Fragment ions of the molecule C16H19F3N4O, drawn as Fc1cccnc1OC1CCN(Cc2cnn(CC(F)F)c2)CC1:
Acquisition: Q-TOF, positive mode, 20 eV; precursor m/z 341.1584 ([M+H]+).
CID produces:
peak 82.066 I=5; peak 84.081 I=9; peak 145.058 I=100; peak 228.131 I=9; peak 258.085 I=11; peak 341.159 I=70
CCS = 182.1
